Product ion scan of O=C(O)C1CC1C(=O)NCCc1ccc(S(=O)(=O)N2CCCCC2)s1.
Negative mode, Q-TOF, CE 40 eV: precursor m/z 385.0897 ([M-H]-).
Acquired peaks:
MAJOR: 128.036 [C5H6NO3-], 148.044 [C5H10NO2S-], 84.045 [C4H6NO-]. MINOR: 94.995 [C5H3S-].
CCS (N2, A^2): 179.8
